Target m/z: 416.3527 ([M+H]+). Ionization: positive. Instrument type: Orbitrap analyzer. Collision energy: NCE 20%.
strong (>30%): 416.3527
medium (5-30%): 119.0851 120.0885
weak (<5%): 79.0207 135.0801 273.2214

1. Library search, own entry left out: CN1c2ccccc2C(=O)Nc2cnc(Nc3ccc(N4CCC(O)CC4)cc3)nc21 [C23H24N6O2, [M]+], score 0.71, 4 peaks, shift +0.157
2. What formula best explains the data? C27H45NO2
3. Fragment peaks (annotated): 273.2214 C19H29O+, 119.0851 C9H11+
4. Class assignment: Steroidal alkaloids
5. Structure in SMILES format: CC1CCC2(NC1)OC1CC3C4CCC5CC(O)CCC5(C)C4CCC3(C)C1C2C
6. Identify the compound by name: Tomatidine
7. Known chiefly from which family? Solanaceae
